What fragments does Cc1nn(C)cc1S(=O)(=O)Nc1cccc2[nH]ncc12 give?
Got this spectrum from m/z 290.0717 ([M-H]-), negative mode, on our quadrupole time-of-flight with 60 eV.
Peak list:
95.061/100 | 104.037/22 | 131.049/17 | 80.038/5 | 90.009/4 | 93.046/3 | 131.056/3 | 142.041/2 | 89.015/2
CCS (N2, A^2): 165.8
